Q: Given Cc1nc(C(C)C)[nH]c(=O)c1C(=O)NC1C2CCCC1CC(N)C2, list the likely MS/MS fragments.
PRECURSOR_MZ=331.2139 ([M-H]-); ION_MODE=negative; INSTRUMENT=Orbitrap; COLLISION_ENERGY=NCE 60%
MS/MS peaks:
{"mz": [41.9981, 109.0402, 122.0480, 123.0559, 149.0714, 151.0870, 177.0663, 331.2134], "intensity": [31, 43, 24, 59, 42, 999, 59, 132], "assignment": ["CNO-", "C5H5N2O-", "", "", "C8H9N2O-", "C8H11N2O-", "C9H9N2O2-", "C18H27N4O2-"]}
